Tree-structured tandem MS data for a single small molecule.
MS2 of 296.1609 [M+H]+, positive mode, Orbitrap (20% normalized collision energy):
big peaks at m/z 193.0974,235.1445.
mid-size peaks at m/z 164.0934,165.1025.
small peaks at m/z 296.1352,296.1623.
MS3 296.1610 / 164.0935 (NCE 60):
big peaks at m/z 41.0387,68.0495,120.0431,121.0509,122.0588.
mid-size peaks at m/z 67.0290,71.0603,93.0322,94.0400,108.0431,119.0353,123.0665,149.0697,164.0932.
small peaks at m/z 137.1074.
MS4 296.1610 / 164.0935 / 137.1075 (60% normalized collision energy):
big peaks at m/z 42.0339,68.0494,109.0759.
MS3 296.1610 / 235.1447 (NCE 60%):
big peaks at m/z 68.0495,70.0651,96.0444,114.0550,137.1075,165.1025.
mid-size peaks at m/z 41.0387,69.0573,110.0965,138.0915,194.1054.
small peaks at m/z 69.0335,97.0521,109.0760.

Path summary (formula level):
C14H22N3O4+, minus C5H10NO3 gives C9H12N2O+
C14H22N3O4+, minus CH3NO2 gives C13H19N2O2+
1. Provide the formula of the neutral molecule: C14H21N3O4
2. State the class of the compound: Carboxylic acids and derivatives / Amino acids, peptides, and analogues
3. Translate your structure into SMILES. CC(CC12CCCN1C(=O)C1CCCN1C2=O)OC(N)=O
